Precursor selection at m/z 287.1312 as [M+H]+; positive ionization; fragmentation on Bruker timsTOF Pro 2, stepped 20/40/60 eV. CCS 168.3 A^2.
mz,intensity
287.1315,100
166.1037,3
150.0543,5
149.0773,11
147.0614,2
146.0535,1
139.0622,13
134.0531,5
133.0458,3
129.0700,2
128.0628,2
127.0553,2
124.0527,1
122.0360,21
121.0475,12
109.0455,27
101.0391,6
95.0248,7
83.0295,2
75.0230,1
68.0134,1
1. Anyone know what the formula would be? C15H15FN4O
2. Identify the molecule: 4-amino-N-{[1-(3-fluorophenyl)cyclopropyl]methyl}pyrimidine-5-carboxamide
3. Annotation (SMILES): c1ncc(C(=O)NCC2(c3cccc(F)c3)CC2)c(N)n1
